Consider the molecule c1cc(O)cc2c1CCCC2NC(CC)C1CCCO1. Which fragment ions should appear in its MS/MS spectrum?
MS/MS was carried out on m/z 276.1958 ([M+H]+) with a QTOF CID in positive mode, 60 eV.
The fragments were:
No.	Product m/z	height
1	147.081	236
2	132.057	567
3	131.049	302
4	128.062	138
5	127.055	76
6	119.086	178
7	117.071	75
8	107.050	1000
9	103.055	84
10	91.055	515
11	79.055	104
12	77.039	216
